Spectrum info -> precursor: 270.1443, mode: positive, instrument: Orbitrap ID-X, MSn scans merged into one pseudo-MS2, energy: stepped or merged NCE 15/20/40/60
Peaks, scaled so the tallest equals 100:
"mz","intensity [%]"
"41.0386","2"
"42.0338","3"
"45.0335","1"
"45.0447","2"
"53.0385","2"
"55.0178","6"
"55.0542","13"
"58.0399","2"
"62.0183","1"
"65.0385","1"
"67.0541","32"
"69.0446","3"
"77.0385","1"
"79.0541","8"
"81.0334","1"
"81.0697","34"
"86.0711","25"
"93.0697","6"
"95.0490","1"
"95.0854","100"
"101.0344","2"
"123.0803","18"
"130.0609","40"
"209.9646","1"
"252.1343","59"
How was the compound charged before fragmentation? [M+H]+. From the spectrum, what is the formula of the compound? C12H19N3O4. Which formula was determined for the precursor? C12H20N3O4+. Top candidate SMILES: O=C(CC1(O)CCCCC1)NCCc1nc(=O)o[nH]1.
